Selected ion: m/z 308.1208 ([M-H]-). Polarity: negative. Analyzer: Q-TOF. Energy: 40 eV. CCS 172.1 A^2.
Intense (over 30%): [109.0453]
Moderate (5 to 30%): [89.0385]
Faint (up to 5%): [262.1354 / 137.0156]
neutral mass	309.1277
candidate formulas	C10H18ClF2N7 (+0.2 ppm), C18H16FN3O (+1.1 ppm), C21H15N3 (+4.8 ppm), C7H18F3N5O5 (+6.7 ppm); 33 CHNOPSFCl formulas within 10 ppm
formula	C18H16FN3O
fragments	109.0453 C7H6F-, 89.0385 C7H5-
groups	amide; benzene ring; pyrazole; aryl fluoride
smiles	Cc1cnn(-c2ccccc2)c1NC(=O)Cc1cccc(F)c1
